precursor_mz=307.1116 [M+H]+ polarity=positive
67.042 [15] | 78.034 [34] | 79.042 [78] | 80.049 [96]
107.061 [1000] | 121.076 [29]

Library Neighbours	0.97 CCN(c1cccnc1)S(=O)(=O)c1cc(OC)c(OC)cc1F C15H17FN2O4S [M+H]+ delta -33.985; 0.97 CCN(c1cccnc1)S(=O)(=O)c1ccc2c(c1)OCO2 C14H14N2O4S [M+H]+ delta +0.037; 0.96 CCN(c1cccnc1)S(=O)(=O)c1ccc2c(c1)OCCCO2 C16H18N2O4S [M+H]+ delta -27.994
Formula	C15H18N2O3S
Fragments	107.061 C6H7N2+, 80.049 C5H6N+, 79.042 C5H5N+, 78.034 C5H4N+
Smiles	c1(OCC)ccc(S(=O)(=O)N(CC)c2cccnc2)cc1
Instrument	Bruker timsTOF Pro 2
Collision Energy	60 eV
Ccs	174.0
